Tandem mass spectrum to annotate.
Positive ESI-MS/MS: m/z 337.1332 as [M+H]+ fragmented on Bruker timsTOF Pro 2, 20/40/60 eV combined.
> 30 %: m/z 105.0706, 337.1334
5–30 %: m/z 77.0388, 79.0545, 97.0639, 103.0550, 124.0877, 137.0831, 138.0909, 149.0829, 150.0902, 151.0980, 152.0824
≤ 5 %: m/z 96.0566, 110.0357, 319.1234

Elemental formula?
C15H20N4O3S
Structure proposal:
[nH]1nc(C)nc1C1OCCC1NS(=O)(=O)c1cc(C)ccc1C
